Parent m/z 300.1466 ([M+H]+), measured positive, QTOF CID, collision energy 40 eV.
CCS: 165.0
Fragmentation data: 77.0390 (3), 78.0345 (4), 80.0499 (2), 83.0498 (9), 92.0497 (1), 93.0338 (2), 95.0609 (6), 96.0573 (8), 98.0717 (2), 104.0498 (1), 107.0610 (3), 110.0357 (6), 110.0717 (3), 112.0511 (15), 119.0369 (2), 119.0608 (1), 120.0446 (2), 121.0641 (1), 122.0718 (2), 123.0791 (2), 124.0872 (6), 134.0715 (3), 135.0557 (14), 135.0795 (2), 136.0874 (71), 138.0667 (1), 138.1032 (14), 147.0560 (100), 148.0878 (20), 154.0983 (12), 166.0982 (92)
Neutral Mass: 299.1382
Precursor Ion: C15H18N5O2+
Formula: C15H17N5O2
Smiles: Cc1nnc(C2OCCC2CNc2nc3ccccc3o2)[nH]1
